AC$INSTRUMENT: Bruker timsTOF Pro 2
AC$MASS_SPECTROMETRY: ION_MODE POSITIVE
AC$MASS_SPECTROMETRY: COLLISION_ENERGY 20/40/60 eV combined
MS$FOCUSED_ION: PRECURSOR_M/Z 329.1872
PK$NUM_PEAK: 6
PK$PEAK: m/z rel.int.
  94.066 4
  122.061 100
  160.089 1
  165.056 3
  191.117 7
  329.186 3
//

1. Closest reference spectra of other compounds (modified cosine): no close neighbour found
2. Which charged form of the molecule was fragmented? [M+H]+
3. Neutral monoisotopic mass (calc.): 328.1787
4. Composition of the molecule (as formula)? C19H24N2O3
5. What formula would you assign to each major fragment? 191.117 C11H15N2O+; 122.061 C7H8NO+; 94.066 C6H8N+
6. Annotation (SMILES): COc1ccc(C2CCCN2C(=O)c2ccc(C)n2C)cc1OC
